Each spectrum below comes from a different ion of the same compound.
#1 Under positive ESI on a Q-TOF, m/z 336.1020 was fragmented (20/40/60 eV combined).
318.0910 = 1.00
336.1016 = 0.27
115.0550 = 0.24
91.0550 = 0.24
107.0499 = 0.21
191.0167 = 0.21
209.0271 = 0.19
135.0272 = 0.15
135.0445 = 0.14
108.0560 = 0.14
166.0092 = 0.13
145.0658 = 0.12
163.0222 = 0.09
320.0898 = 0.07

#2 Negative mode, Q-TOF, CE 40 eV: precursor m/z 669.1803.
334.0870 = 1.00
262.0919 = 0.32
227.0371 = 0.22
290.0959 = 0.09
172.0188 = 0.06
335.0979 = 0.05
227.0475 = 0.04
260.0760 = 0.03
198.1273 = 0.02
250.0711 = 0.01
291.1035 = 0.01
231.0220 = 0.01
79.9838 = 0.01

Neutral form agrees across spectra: 335.0947 from 336.1020 as [M+H]+; 335.0938 from 669.1803 as [2M-H]-.
FORMULA	C15H17N3O4S
FRAGMENTS	from the [2M-H]- precursor, 334.0870 C15H16N3O4S-; 172.0188 C5H6N3O2S-
SMILES	CC(C)c1ccc(C(=O)O)cc1S(=O)(=O)NCc1cccnn1
